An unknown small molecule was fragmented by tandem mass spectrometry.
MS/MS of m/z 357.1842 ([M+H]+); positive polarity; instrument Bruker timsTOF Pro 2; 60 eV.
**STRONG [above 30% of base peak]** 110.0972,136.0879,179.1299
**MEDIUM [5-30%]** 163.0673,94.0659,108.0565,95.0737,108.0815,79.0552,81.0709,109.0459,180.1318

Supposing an [M+H]+ ion, M works out to 357.1842 - 1.0073 = 356.1769 Da.
Taking C18H21FN6O from the 56 candidates at 10 ppm (+2.3 ppm error, RDBE 11).
Fragment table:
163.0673 C9H8FN2+, loss of C9H14N4O
110.0972 C7H12N+, loss of C11H10FN5O
109.0459 C7H6F+, loss of C11H16N6O; fluorobenzyl
81.0709 C6H9+, loss of C12H13FN6O
Formula C18H21FN6O - structure c1ncnn1CC1CCCN(Cc2nc(-c3ccc(F)c(C)c3)no2)C1.
Alternative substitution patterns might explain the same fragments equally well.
